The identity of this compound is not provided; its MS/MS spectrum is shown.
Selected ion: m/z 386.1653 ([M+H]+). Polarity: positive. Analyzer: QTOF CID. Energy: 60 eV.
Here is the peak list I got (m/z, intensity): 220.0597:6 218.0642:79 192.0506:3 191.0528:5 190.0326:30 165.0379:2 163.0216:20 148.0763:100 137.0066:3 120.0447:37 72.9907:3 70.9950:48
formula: C19H23N5O2S
smiles: CCOc1ccc(-c2nc(CN3CCOCC3c3ncnn3C)cs2)cc1
